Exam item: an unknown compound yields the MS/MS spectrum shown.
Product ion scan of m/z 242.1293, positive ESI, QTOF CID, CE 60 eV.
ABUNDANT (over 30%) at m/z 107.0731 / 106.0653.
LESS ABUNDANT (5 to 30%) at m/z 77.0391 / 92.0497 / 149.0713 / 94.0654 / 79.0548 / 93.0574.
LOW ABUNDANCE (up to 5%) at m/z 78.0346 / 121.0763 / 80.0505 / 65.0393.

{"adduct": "[M+H]+", "neutral_mass": "241.1215", "precursor_ion": "C14H16N3O+", "fragments": "149.0713 C8H9N2O+; 107.0731 C7H9N+; 106.0653 C7H8N+; 94.0654 C6H8N+; 93.0574 C6H7N+; 92.0497 C6H6N+; 78.0346 C5H4N+; 77.0391 C6H5+", "formula": "C14H15N3O", "rdbe": "9", "groups": "amide; pyridine", "smiles": "Cc1ccc(CNC(=O)c2cccc(C)n2)cn1"}
